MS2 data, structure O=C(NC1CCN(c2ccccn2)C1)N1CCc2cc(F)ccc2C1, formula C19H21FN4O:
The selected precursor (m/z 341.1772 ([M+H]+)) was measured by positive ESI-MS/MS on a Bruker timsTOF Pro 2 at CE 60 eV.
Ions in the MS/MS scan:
strong (>30%): 160.0568 [C10H7FN+] 147.0924 145.0768 135.0613 [C9H8F+] 133.0452 [C9H6F+] 132.0688 78.0349
medium (5-30%): 190.0984 [C10H12N3O+] 178.0669 [C10H9FNO+] 140.0506 134.0428 131.0610 130.0659 123.0605 [C8H8F+] 119.0609 [C7H7N2+] 118.0653 [C8H8N+] 115.0552 109.0455 [C7H6F+] 107.0615 105.0458
Ion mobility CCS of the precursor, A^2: 181.7
